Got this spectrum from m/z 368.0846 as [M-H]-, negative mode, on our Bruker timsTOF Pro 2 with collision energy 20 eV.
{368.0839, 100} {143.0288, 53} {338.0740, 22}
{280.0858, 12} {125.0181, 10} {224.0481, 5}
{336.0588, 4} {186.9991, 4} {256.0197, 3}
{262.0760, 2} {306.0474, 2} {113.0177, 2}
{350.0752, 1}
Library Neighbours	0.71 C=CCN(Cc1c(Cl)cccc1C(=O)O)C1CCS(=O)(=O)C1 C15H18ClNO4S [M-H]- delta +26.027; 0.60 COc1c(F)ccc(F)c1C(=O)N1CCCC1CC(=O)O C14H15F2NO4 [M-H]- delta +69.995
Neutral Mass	369.0914
Formula	C16H20ClN3O3S
Smiles	COc1cc(Cl)c(C)cc1NC(=O)C(C)Sc1ncc(CO)n1C
Name	N-(4-chloro-2-methoxy-5-methylphenyl)-2-{[5-(hydroxymethyl)-1-methyl-1H-imidazol-2-yl]sulfanyl}propanamide
